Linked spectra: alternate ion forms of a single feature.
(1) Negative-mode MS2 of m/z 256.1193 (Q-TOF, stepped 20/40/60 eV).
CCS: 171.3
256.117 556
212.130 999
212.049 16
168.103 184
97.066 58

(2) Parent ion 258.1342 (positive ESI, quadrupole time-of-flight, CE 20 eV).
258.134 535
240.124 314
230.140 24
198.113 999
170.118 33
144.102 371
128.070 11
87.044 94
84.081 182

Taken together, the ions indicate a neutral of 257.1266 from 256.1193 as [M-H]-; 257.1269 from 258.1342 as [M+H]+.
Formula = C12H19NO5
Fragments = from the [M+H]+ precursor, 240.124 C12H18NO4+, 198.113 C10H16NO3+, 144.102 C7H14NO2+, 87.044 C4H7O2+, 84.081 C5H10N+
Smiles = O=C(O)CC1CCCCN1C(=O)C1COCCO1
Name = 2-[1-(1,4-dioxane-2-carbonyl)piperidin-2-yl]acetic acid
